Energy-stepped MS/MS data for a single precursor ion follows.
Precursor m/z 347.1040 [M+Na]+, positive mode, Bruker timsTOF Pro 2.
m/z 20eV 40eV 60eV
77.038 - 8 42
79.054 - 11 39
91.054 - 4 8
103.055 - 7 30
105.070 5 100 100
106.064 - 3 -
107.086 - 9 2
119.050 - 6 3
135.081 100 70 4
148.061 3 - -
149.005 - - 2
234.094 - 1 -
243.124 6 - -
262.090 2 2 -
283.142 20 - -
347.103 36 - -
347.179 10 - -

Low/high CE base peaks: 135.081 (C9H11O+) / 105.070 (C8H9+).
1. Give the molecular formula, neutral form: C15H20N2O4S
2. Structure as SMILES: COc1ccc(C)cc1CS(=O)(=O)Cc1nnc(C(C)C)o1
